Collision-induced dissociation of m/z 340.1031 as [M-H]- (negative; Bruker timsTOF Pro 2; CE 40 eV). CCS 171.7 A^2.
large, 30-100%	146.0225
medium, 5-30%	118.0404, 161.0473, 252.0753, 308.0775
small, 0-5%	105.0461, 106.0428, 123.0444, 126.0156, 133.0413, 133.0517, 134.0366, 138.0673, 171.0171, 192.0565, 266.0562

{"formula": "C14H14F3N5O2", "fragments": "308.0775 C13H9F3N5O-, 161.0473 C7H5N4O-, 146.0225 C6H3F3N-, 118.0404 C6H4N3-", "smiles": "COC1CN(C(=O)c2ccncc2C(F)(F)F)CC1c1c[nH]nn1", "name": "4-[(3S,4S)-3-methoxy-4-(1H-1,2,3-triazol-4-yl)pyrrolidine-1-carbonyl]-3-(trifluoromethyl)pyridine"}
